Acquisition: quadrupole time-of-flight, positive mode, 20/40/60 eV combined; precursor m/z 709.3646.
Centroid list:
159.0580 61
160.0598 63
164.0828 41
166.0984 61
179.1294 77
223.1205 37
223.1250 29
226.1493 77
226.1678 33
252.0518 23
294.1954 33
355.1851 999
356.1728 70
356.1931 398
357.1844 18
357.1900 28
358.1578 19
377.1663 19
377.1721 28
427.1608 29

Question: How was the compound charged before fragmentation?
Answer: [2M+H]+
Question: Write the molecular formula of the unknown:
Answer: C18H22N6O2
Question: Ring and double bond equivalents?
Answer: 11
Question: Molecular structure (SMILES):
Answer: C1CC(c2nc(C)n[nH]2)C(CN(C)C(=O)c2cnc3ccc(C)cn23)O1
